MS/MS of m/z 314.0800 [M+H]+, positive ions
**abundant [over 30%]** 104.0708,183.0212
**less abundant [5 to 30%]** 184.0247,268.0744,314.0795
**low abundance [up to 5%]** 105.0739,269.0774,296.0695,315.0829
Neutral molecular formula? C14H16ClNO5. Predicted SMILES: CC(C)(NC(=O)Cc1cc(Cl)c2c(c1)OCCO2)C(=O)O. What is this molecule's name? 2-[2-(8-chloro-2,3-dihydro-1,4-benzodioxin-6-yl)acetamido]-2-methylpropanoic acid. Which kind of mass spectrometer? Bruker timsTOF Pro 2. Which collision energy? 20 eV. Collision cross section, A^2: 170.1.
